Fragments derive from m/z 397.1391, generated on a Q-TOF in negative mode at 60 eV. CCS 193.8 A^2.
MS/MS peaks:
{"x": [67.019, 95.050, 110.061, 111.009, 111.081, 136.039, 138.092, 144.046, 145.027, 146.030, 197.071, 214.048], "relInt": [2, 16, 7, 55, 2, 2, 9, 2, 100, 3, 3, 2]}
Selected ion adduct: [M-H]-. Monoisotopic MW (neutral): 398.1453. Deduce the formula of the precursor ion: C19H20F3N2O4-. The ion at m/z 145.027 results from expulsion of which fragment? C12H16N2O4. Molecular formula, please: C19H21F3N2O4. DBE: 9. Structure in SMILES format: O=C(CC1(C(=O)O)CCC1)N1CCN(C(=O)c2cccc(C(F)(F)F)c2)CC1. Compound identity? 1-(2-oxo-2-{4-[3-(trifluoromethyl)benzoyl]piperazin-1-yl}ethyl)cyclobutane-1-carboxylic acid.
